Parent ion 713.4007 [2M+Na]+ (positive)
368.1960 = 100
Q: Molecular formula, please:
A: C19H27N3O3
Q: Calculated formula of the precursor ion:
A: C38H54N6NaO6+
Q: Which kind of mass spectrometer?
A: Bruker timsTOF Pro 2
Q: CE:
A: 20 eV
Q: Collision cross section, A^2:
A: 261.4
